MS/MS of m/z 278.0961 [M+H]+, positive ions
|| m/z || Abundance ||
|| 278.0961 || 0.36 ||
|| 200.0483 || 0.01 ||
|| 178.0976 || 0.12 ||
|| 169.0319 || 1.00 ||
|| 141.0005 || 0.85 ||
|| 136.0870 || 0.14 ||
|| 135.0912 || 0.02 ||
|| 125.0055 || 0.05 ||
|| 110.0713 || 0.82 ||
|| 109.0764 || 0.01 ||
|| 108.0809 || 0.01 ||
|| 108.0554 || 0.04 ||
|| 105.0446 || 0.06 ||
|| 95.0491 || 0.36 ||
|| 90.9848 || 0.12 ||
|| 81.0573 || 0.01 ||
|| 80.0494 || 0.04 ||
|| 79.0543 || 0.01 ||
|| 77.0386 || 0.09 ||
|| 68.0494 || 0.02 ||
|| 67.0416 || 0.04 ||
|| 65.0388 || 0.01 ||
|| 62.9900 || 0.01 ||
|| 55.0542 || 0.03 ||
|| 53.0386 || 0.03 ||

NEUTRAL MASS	277.0885
FORMULA	C13H15N3O2S
RDBE	8
SMILES	O=S(=O)(CCn1cc(C2CC2)nn1)c1ccccc1
INSTRUMENT	Orbitrap ID-X
COLLISION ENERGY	NCE 30
